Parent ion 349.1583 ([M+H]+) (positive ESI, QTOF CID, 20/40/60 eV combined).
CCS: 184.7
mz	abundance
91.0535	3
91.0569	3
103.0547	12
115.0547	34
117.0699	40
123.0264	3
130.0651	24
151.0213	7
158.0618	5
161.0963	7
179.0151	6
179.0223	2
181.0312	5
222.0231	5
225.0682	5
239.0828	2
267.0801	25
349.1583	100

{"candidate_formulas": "C18H24N2O3S (+0.7 ppm), C13H27F3N2OS2 (-1.9 ppm), C13H25ClN6OS (+3.2 ppm), C14H23F2N4O2P (-4.7 ppm); 66 CHNOPSFCl formulas within 10 ppm", "formula": "C18H24N2O3S", "smiles": "S(=O)(=O)(c1cccc2c1CCN(C(=O)CC1C=CCC1)C2)N(C)C"}
